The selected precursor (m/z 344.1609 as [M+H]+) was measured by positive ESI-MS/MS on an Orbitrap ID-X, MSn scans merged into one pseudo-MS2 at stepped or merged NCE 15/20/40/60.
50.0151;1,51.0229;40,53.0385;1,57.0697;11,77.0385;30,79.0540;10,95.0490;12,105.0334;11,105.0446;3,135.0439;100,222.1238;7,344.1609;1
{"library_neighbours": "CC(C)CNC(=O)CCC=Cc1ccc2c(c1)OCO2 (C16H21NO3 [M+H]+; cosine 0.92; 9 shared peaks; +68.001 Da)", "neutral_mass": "343.1532", "candidate_formulas": "C18H21N3O4 (+1.2 ppm), C12H27Cl2N5O2 (-1.6 ppm), C14H28F2NO2PS (-3.0 ppm), C21H20F3N (-3.4 ppm), C12H22N7O3P (+4.2 ppm); 23 CHNOPSFCl formulas within 5 ppm", "formula": "C18H21N3O4", "groups": "lactam, benzene ring", "smiles": "CC(C)(C)c1noc(C2CC(=O)N(Cc3ccc4c(c3)OCO4)C2)n1"}
